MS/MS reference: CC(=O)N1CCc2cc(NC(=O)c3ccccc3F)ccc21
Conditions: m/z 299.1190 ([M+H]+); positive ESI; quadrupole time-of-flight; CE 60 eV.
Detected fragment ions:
+++ (above 30% of base peak): 95.0295 [C6H4F+]	123.0246 [C7H4FO+]
++ (5-30%): 74.0154 [C6H2+]	75.0231 [C6H3+]	91.0544 [C7H7+]	117.0575 [C8H7N+]	118.0654 [C8H8N+]	133.0764 [C8H9N2+]
CCS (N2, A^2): 173.2
